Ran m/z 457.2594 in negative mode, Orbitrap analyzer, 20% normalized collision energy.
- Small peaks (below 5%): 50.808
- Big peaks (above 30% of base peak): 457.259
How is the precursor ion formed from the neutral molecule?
[M-H]-
Identify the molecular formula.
C27H38O6
